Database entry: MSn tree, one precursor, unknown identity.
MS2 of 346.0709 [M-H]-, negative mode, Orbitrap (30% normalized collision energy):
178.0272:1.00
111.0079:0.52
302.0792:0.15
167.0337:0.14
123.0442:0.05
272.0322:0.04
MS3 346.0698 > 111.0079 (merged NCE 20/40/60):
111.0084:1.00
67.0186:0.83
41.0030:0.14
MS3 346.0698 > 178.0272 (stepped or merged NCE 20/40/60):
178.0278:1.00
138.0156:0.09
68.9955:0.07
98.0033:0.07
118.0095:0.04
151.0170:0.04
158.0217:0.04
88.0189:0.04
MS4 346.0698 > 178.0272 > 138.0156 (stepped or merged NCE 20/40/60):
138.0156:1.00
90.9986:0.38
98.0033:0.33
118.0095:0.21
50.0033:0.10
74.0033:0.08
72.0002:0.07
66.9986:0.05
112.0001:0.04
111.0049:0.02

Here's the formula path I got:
C15H12F4NO4- -(C10H9F4NO)-> C5H3O3-
{"formula": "C15H13F4NO4", "smiles": "O=C(O)C1C2CCC(O2)C1C(=O)Nc1ccc(F)c(C(F)(F)F)c1"}
